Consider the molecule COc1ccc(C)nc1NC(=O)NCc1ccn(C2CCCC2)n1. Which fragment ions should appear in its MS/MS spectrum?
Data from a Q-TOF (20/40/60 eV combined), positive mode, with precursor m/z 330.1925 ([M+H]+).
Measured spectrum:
165.0668	100	C8H9N2O2+
149.1081	50	C9H13N2+
166.1345	20	C9H16N3+
81.0452	18	C4H5N2+
92.0500	17	C6H6N+
150.0431	10
124.0637	6
139.0874	6	C7H11N2O+
330.1933	4	C17H24N5O2+
